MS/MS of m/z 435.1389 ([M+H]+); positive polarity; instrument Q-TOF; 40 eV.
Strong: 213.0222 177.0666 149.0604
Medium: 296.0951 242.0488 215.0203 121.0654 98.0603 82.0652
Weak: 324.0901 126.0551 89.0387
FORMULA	C21H23FN2O5S
SMILES	c1cc(NC(=O)C2CCN(S(=O)(=O)c3ccc(CC(=O)OC)cc3)CC2)ccc1F
